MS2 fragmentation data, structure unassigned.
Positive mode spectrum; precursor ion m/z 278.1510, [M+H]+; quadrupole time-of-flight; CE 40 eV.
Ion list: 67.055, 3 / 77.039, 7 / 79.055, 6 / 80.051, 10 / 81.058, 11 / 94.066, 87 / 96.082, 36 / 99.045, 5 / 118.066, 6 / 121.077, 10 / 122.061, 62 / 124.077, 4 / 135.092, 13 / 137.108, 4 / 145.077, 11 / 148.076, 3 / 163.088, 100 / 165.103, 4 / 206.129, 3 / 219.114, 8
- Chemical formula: C14H19N3O3
- Which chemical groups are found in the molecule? carboxylic acid; amide; pyrimidine
- What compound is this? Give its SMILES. Cc1ncc(C(=O)NC2CC(C(=O)O)C2)c(C(C)C)n1
- Structure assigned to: (1s,3s)-3-[2-methyl-4-(propan-2-yl)pyrimidine-5-amido]cyclobutane-1-carboxylic acid
